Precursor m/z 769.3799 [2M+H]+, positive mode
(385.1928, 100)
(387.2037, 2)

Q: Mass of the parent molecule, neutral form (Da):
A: 384.1849
Q: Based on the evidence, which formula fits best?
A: C22H25FN2O3
Q: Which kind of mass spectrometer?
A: Bruker timsTOF Pro 2
Q: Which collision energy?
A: 20 eV
Q: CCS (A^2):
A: 278.5
